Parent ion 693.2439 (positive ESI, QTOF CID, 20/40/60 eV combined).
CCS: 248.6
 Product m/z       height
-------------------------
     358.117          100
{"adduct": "[2M+Na]+", "formula": "C19H17N3O3", "fragments": "358.117 C19H17N3NaO3+"}
